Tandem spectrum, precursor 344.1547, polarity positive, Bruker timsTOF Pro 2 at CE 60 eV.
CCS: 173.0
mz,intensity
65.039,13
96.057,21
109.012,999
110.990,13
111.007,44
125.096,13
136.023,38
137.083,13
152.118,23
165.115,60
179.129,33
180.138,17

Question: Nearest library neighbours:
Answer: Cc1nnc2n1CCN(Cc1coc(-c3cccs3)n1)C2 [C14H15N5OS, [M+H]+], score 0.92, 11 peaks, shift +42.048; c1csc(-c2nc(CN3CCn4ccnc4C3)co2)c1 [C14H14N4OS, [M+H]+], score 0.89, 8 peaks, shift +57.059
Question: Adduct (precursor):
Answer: [M+H]+
Question: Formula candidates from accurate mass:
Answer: C17H21N5OS (+2.2 ppm), C22H18FN3 (-3.1 ppm), C14H17N9O2 (-9.0 ppm); 49 CHNOPSFCl formulas within 10 ppm
Question: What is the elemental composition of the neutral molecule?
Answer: C17H21N5OS
Question: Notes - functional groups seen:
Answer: tertiary amine, thiophene
Question: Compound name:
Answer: 4-({3-tert-butyl-5H,6H,7H,8H-[1,2,4]triazolo[4,3-a]pyrazin-7-yl}methyl)-2-(thiophen-2-yl)-1,3-oxazole
Question: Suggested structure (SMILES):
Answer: c1(C(C)(C)C)nnc2n1CCN(Cc1coc(-c3cccs3)n1)C2
